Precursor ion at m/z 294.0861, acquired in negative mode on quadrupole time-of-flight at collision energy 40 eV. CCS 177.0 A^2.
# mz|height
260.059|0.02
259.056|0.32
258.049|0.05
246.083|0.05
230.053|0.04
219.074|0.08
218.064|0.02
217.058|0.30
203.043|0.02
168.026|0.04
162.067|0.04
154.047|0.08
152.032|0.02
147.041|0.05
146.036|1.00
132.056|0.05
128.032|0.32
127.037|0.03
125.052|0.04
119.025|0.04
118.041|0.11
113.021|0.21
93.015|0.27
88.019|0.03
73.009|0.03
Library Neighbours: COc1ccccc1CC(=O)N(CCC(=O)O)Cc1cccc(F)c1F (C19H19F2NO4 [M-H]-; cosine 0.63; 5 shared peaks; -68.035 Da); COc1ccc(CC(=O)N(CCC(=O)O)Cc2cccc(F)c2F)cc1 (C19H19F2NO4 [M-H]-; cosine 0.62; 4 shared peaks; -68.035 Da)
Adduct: [M-H]-
Candidate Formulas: C14H12F3N3O (+0.4 ppm), C6H16F3N5O3S (+2.6 ppm), C16H13N3O3 (-7.8 ppm); 35 CHNOPSFCl formulas within 10 ppm
Formula: C14H12F3N3O
Groups: amide; benzene ring; pyridine; aryl fluoride
Smiles: CN(CC(=O)Nc1cc(F)cc(F)c1)c1ncccc1F
